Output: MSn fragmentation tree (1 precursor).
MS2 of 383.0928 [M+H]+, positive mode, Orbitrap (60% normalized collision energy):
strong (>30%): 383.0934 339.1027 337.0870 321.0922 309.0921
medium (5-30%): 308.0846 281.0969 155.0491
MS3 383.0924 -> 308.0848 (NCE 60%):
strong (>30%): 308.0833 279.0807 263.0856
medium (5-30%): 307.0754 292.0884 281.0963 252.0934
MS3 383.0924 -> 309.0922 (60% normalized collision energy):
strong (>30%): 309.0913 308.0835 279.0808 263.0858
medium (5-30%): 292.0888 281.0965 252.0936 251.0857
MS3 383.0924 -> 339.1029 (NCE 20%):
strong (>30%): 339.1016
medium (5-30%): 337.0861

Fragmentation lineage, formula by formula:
C24H15O5+ -(C2H3O3)-> C22H12O2+
C24H15O5+ -(C2H2O3)-> C22H13O2+
C24H15O5+ -(CO2)-> C23H15O3+
{"formula": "C24H14O5", "name": "Resorcinolnaphthalein", "smiles": "O=C1OC2(c3ccc(O)cc3Oc3cc(O)ccc32)c2cccc3cccc1c23"}
